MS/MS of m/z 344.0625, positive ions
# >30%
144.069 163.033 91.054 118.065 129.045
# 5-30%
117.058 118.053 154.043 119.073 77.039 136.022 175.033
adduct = [M+H]+
formula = C17H14ClN3OS
groups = amide, thioether, benzene ring, pyrimidine, aryl chloride
smiles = Cc1ccc(NC(=O)CSc2ncnc3ccccc23)c(Cl)c1
name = N-(2-chloro-4-methylphenyl)-2-(quinazolin-4-ylsulfanyl)acetamide
instrument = Bruker timsTOF Pro 2
collision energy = 60 eV
ccs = 182.5
